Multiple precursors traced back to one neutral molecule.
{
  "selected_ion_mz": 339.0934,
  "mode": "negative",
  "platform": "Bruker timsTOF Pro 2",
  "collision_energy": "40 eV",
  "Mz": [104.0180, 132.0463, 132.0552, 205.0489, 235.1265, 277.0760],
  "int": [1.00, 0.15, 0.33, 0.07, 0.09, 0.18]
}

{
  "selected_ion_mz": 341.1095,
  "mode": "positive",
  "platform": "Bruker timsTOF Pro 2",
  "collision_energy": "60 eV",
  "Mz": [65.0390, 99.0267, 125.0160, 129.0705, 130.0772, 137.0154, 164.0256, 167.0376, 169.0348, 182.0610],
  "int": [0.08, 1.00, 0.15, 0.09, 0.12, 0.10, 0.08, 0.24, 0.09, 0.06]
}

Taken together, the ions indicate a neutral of 340.1007 from 339.0934 as [M-H]-; 340.1022 from 341.1095 as [M+H]+.
Elemental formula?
C16H21ClN2O2S
Determine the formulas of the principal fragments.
from the [M-H]- precursor, 277.0760 C14H14ClN2O2-; 104.0180 C3H6NOS-
SMILES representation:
O=C(NCC1(O)CCSC1)NCC1(c2ccc(Cl)cc2)CC1
